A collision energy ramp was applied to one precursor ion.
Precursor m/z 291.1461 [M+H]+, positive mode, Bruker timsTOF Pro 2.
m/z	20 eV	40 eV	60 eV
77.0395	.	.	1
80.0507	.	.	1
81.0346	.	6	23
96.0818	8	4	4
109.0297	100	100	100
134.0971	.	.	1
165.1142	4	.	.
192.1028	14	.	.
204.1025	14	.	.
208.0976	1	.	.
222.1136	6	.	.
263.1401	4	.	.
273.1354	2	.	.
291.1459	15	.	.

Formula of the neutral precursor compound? C14H18N4O3. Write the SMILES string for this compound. Cc1cc(C(=O)N2CCCC(O)(Cn3ccnn3)C2)co1.
